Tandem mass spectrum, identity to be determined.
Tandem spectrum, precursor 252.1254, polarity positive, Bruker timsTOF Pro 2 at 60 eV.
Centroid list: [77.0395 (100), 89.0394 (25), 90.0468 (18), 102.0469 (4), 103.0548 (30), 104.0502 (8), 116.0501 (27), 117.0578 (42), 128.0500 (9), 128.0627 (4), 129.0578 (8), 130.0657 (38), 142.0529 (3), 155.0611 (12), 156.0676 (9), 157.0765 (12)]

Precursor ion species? [M+H]+
Predicted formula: C14H13N5
Which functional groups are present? aniline nitrogen, benzene ring, pyrazole
Assigned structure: c1ccc(-n2ccc(CNc3cnccn3)n2)cc1
